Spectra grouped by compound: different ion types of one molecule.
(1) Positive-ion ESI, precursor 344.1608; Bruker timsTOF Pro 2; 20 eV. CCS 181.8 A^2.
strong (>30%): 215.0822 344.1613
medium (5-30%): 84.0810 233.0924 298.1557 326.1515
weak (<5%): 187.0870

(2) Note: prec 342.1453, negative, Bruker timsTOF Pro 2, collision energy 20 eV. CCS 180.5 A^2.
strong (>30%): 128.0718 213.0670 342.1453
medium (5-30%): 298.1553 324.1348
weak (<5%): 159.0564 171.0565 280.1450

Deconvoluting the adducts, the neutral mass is 343.1535 from 344.1608 as [M+H]+; 343.1526 from 342.1453 as [M-H]-.
Q: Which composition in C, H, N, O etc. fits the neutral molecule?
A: C18H21N3O4
Q: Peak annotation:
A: from the [M+H]+ precursor, 326.1515 C18H20N3O3+; 298.1557 C17H20N3O2+; 215.0822 C12H11N2O2+; 187.0870 C11H11N2O+; 84.0810 C5H10N+
Q: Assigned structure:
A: O=C(CCCc1nc2ccccc2c(=O)[nH]1)NC1(C(=O)O)CCCC1
Q: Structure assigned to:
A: 1-[4-(4-oxo-3,4-dihydroquinazolin-2-yl)butanamido]cyclopentane-1-carboxylic acid
